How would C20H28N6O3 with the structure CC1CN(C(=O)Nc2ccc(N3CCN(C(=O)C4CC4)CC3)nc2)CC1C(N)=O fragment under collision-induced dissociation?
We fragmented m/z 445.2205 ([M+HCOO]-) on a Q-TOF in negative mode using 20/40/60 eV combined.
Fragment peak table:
84.0461/12.9, 127.0882/100.0, 399.2149/79.7, 400.2075/3.8
